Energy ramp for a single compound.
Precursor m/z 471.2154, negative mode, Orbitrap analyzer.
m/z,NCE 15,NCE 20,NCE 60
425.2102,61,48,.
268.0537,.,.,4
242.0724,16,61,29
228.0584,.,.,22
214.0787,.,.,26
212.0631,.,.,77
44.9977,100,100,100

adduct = [M+HCOO]-
fragments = 425.2102 C22H26FN6O2-, 228.0584 C12H7FN3O-, 214.0787 C12H9FN3-, 212.0631 C12H7FN3-
formula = C22H27FN6O2
name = N-[2-(4-ETHYLPIPERAZIN-1-YL)ETHYL]-2-[3-(4-FLUOROPHENYL)-2-OXO-1H,2H,3H-IMIDAZO[4,5-B]PYRIDIN-1-YL]ACETAMIDE
smiles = CCN1CCN(CCNC(=O)Cn2c(=O)n(-c3ccc(F)cc3)c3ncccc32)CC1
